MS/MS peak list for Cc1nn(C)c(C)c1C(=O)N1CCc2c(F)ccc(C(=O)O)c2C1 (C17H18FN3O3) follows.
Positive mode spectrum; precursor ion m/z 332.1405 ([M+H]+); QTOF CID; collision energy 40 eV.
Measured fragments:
LARGE: 137.0713
MEDIUM: 115.0544; 133.0451; 135.0608; 160.0559; 161.0399; 178.0667; 179.0509; 222.0564
SMALL: 111.0918; 151.0555; 194.0611
CCS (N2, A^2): 174.5
